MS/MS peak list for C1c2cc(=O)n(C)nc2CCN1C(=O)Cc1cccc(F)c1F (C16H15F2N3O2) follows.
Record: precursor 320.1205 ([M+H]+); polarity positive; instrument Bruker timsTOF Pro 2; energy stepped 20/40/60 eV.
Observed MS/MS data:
[
80.050=50 = C5H6N+;
107.061=51 = C6H7N2+;
108.045=37;
109.077=27;
121.075=33 = C7H9N2+;
127.036=414 = C7H5F2+;
135.055=41 = C7H7N2O+;
137.071=56 = C7H9N2O+;
138.080=107;
149.071=67 = C8H9N2O+;
150.068=31;
163.075=30;
164.082=113 = C8H10N3O+;
165.089=68;
166.097=90 = C8H12N3O+;
320.122=999 = C16H16F2N3O2+
]
Collision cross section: 164.5
